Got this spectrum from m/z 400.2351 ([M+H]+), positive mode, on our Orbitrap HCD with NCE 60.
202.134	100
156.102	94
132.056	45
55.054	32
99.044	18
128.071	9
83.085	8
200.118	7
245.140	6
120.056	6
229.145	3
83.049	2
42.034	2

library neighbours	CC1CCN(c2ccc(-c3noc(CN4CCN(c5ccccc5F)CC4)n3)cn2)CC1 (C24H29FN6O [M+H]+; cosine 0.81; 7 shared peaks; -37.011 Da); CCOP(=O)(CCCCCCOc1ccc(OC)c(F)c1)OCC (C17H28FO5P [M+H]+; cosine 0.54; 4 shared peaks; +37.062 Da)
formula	C21H29N5O3
class	Organoheterocyclic compounds > Azaspirodecane derivatives
smiles	CC1CCCN(c2ccc(-c3noc(CN4CCC5(CC4)OCCO5)n3)cn2)C1
name	8-({3-[6-(3-methylpiperidin-1-yl)pyridin-3-yl]-1,2,4-oxadiazol-5-yl}methyl)-1,4-dioxa-8-azaspiro[4.5]decane
